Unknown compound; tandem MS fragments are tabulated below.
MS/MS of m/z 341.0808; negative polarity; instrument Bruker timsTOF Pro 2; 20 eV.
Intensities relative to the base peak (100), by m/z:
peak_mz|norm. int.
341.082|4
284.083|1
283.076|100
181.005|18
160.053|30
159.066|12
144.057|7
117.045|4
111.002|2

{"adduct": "[M-H]-", "formula": "C17H15ClN4O2", "smiles": "O=C(COc1cccc(-n2cncn2)c1)NCc1ccc(Cl)cc1"}
